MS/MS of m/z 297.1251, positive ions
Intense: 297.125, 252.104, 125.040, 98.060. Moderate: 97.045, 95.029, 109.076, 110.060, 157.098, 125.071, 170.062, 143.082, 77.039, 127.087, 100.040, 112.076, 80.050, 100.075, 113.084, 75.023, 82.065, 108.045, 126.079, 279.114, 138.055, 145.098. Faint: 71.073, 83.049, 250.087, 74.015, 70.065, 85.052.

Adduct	[M+H]+
Neutral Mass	296.1172
Candidate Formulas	C14H17FN2O4 (+2.0 ppm), C14H20N2O3S (-5.5 ppm), C15H18F2N2S (+6.6 ppm), C12H17ClN6O (+8.7 ppm); 32 CHNOPSFCl formulas within 10 ppm
Formula	C14H17FN2O4
Precursor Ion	C14H18FN2O4+
Diagnostic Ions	77.039 = phenyl
Groups	amide, alcohol, benzene ring, piperidine, aryl fluoride
Name	1-[2-(2-fluorophenoxy)acetyl]-4-hydroxypiperidine-4-carboxamide
Smiles	NC(=O)C1(O)CCN(C(=O)COc2ccccc2F)CC1
Instrument	Bruker timsTOF Pro 2
Collision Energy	20/40/60 eV combined
Ccs	165.3
